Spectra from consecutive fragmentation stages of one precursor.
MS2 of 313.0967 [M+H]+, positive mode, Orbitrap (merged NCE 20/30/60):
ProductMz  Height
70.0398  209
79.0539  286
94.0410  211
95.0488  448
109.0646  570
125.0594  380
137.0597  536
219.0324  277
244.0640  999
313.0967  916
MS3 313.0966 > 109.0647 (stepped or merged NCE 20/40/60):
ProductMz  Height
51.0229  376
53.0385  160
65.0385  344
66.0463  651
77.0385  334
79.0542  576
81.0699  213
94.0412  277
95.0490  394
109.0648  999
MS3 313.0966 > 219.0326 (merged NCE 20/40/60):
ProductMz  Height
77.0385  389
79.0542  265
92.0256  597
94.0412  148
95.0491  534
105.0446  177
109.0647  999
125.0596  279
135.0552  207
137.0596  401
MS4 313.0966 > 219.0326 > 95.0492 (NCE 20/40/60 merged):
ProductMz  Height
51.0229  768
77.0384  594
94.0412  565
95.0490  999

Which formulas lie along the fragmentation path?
C12H17N4O4S+ -(C5H8N4O3S)-> C7H9O+
C12H17N4O4S+ -(C3H10O3)-> C9H7N4OS+ -(C3N4S)-> C6H7O+
Question: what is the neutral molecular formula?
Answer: C12H16N4O4S
Question: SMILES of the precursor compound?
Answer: COc1ccc(S(=O)(=O)NCCn2cncn2)cc1OC
